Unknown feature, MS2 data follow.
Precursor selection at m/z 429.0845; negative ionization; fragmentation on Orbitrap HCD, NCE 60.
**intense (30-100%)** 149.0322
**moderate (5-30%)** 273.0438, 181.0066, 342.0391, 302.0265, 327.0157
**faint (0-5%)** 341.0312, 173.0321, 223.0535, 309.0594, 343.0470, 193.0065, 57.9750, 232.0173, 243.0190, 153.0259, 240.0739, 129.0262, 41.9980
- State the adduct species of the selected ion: [M-H]-
- What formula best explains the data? C17H17F3N4O4S
- Structure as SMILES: Cc1[nH]nc(C(F)(F)F)c1Cc1sc2c(c1C(=O)O)c(=O)n(C)c(=O)n2C(C)C
